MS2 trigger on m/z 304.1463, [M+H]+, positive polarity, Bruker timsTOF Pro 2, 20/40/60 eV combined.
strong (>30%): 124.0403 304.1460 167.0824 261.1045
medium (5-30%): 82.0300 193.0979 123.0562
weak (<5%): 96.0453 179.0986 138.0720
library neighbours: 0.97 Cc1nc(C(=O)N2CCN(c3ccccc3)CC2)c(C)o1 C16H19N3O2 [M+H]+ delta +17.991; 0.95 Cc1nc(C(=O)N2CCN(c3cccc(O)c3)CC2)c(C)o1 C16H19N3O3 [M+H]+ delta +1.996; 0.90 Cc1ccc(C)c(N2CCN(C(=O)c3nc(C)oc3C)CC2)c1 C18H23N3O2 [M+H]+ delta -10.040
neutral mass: 303.1383
formula: C16H18FN3O2
fragments: 261.1045 C14H14FN2O2+; 193.0979 C10H13N2O2+; 179.0986 C10H12FN2+; 167.0824 C8H11N2O2+; 124.0403 C6H6NO2+
groups: amide, aniline nitrogen, benzene ring, piperazine, aryl fluoride
smiles: Cc1nc(C(=O)N2CCN(c3ccc(F)cc3)CC2)c(C)o1
